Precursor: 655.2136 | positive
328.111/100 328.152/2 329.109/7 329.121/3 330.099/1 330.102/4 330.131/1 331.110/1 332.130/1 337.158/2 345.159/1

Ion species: [2M+H]+
Assigned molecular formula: C17H17N3O2S
MS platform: Bruker timsTOF Pro 2
CE: 20 eV
Collision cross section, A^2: 255.6
